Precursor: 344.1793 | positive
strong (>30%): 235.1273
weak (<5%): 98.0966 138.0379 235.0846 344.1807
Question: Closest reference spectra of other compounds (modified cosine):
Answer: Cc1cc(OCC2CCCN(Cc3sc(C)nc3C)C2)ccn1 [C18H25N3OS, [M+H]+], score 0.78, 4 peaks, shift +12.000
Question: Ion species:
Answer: [M+H]+
Question: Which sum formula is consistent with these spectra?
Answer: C19H25N3OS
Question: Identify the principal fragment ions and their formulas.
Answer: 235.1273 C13H19N2S+, 138.0379 C7H8NS+, 98.0966 C6H12N+
Question: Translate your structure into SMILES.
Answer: Cc1cccnc1OCC1CCN(Cc2nc3c(s2)CCC3)CC1
Question: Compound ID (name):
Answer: 2-{[1-({4H,5H,6H-cyclopenta[d][1,3]thiazol-2-yl}methyl)piperidin-4-yl]methoxy}-3-methylpyridine
Question: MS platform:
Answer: Orbitrap ID-X
Question: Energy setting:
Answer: 15% (normalized)
